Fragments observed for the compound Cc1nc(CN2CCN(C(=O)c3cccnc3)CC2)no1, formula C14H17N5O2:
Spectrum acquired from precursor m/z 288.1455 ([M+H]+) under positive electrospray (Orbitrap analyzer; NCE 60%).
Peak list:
strong (>30%): 78.0335 [C5H4N+] 106.0285 [C6H4NO+]
medium (5-30%): 96.0441 [C5H6NO+] 149.0708 [C8H9N2O+] 175.0867 [C10H11N2O+]
weak (<5%): 51.0228 [C4H3+] 98.0836 [C5H10N2+] 108.0442 [C6H6NO+]
